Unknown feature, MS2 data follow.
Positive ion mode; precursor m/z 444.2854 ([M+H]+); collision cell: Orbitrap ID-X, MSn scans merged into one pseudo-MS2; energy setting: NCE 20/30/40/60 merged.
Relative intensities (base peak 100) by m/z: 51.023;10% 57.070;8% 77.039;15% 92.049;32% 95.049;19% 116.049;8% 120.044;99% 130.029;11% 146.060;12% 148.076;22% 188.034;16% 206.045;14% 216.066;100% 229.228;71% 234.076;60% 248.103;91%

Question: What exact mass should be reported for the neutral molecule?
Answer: 443.2784
Question: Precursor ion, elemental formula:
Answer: C25H38N3O4+
Question: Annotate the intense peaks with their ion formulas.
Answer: 248.103 C12H14N3O3+, 229.228 C13H29N2O+, 216.066 C12H10NO3+
Question: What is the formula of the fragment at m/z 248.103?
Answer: C12H14N3O3+
Question: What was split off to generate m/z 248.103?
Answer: C13H24O
Question: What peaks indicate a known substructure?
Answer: 77.039 = phenyl
Question: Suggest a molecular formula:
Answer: C25H37N3O4
Question: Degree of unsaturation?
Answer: 9
Question: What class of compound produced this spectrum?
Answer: Quinoline carboxamides
Question: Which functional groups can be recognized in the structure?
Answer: amide; benzene ring; pyridine; long alkyl chain
Question: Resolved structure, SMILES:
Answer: CCCCCCCCCCCCC(=O)NNC(=O)c1c(O)c2ccccc2n(CC)c1=O
